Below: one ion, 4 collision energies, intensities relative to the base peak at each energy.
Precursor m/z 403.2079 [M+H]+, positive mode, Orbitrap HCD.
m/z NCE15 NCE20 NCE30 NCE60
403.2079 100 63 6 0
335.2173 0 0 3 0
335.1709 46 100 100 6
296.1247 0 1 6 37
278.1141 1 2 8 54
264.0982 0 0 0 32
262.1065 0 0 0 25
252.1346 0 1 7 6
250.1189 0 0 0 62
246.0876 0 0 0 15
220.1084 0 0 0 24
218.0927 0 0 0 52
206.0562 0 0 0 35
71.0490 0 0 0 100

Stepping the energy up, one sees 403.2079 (C19H27N6O4+) lose its lead to 71.0490 (C4H7O+).
What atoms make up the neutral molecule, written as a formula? C19H26N6O4
Which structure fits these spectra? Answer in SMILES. C(CCOC)n1c(C(=O)NCCCn2ccnc2)cc2c(=O)n(C)c(=O)n(C)c21
